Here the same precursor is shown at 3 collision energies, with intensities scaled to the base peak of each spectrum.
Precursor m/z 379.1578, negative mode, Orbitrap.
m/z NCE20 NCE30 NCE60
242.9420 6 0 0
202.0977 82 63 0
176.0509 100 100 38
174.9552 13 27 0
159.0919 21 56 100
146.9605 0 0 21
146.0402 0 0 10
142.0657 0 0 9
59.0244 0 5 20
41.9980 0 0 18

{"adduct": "[M-H]-", "fragments": "202.0977 C11H12N3O-, 59.0244 CH3N2O-, 41.9980 CNO-", "formula": "C21H21FN4O2", "smiles": "O=C(NCCc1c[nH]c2ccccc12)NC1CC(=O)N(c2ccc(F)cc2)C1"}
